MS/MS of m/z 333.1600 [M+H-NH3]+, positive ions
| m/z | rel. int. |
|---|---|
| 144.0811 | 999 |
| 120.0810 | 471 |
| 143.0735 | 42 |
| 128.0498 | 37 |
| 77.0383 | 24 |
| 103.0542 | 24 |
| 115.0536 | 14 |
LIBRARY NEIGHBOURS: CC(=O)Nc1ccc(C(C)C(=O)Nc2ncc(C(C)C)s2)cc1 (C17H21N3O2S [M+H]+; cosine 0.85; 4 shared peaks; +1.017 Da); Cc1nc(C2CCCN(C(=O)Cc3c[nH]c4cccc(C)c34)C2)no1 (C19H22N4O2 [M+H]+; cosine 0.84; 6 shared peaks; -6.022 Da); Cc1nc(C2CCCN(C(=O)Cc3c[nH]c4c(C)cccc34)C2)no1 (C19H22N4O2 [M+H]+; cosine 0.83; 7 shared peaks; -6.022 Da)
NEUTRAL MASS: 349.1790
FORMULA: C21H23N3O2
FRAGMENTS: 144.0811 C10H10N+, 143.0735 C10H9N+, 120.0810 C8H10N+
GROUPS: amide; benzene ring; indole
SMILES: Cn1cc(CCC(=O)NC(C)(C(N)=O)c2ccccc2)c2ccccc21
INSTRUMENT: Bruker timsTOF Pro 2
COLLISION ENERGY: stepped 20/40/60 eV
CCS: 172.7
